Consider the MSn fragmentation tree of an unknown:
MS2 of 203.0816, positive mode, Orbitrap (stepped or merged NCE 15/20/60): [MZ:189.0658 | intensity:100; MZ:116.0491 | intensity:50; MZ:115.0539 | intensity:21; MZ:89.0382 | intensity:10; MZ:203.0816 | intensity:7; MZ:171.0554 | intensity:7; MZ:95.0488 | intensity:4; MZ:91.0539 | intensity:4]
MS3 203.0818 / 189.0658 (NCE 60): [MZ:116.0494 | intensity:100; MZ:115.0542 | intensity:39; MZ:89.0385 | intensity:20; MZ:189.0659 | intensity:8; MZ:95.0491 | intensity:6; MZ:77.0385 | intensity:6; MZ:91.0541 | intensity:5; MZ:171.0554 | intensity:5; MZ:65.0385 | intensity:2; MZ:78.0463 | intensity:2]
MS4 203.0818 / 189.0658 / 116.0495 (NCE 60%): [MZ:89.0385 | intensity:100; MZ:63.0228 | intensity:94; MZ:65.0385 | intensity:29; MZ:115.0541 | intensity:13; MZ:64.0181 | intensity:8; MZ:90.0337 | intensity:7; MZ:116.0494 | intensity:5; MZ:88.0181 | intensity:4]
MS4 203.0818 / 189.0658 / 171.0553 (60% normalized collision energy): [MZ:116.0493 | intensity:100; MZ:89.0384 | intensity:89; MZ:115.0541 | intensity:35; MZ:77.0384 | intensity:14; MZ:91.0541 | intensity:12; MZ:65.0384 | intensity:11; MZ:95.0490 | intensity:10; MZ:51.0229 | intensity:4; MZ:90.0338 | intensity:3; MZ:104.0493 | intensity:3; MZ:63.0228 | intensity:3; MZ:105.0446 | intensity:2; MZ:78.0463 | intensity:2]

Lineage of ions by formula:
C11H11N2O2+, minus CH2 gives C10H9N2O2+, minus H2O gives C10H7N2O+
- Identify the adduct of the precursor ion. [M+H-H2O]+
- Suggest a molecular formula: C11H12N2O3
- Best-matching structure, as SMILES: O=C(Nc1cccc(C(=O)O)c1)NC1CC1
- Name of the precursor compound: 3-[(cyclopropylcarbamoyl)amino]benzoic acid
